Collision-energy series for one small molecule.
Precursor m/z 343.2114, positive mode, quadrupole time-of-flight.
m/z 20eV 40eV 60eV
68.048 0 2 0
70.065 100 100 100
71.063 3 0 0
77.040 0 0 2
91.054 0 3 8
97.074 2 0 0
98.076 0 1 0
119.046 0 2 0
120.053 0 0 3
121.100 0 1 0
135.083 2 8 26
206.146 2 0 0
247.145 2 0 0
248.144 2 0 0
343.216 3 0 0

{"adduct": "[M+H]+", "fragments": "70.065 C4H8N+", "formula": "C19H26N4O2", "smiles": "COc1ccc(CNC(=O)N2CCCC2c2c(C)n[nH]c2C)cc1C"}
